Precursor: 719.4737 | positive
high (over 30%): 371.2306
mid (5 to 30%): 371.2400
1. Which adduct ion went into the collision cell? [2M+Na]+
2. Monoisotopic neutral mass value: 348.2413
3. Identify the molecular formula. C20H32N2O3
4. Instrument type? Bruker timsTOF Pro 2
5. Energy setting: 20 eV
6. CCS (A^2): 281.6
